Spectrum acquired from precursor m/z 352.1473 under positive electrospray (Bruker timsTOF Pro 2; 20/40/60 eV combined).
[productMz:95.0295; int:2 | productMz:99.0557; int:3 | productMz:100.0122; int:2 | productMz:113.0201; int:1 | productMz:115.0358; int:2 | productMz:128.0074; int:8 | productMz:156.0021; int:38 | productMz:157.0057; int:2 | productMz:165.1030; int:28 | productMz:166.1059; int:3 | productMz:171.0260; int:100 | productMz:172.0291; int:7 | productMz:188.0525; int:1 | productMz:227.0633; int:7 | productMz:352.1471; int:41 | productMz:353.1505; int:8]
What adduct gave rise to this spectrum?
[M+H]+
Assigned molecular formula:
C17H19F2N3O3
Q: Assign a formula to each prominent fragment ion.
171.0260 C8H5F2O2+
Putative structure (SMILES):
COc1c(F)ccc(F)c1C(=O)NC1CCC(Cc2nnc(C)o2)C1
